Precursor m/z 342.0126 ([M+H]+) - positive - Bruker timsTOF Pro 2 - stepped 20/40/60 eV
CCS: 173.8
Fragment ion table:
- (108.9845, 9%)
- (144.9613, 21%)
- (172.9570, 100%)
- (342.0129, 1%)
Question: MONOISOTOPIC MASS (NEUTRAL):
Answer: 341.0044
Question: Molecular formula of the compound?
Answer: C15H13Cl2NO2S
Question: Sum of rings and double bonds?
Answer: 9
Question: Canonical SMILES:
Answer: COc1cc(SC)ccc1NC(=O)c1c(Cl)cccc1Cl
